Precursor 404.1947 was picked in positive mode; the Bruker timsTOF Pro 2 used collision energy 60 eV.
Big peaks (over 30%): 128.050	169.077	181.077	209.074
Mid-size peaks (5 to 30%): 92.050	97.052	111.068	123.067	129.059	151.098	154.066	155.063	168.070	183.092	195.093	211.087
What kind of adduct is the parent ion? [M+H]+
Composition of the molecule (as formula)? C20H21N9O
Can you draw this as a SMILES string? Cc1c(C(=O)N2CCC(c3nnc(N)[nH]3)CC2)nnn1-c1cccc2cccnc12
